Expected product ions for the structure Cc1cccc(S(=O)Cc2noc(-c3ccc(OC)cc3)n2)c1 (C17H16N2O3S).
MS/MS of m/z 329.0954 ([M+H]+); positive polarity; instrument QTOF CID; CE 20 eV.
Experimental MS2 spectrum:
strong (>30%): 135.0444 190.0742
medium (5-30%): 139.0217 329.0958
weak (<5%): 123.0266
Ion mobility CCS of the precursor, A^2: 173.5
